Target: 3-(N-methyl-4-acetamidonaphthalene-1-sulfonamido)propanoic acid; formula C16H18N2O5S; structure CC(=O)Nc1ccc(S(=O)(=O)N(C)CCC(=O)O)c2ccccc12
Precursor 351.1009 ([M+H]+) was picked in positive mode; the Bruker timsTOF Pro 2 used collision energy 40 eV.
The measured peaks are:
ion at 86.0599, 3; ion at 115.0546, 64; ion at 142.0657, 20; ion at 143.0495, 22; ion at 144.0801, 3; ion at 158.0605, 100; ion at 184.0762, 31
CCS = 170.6
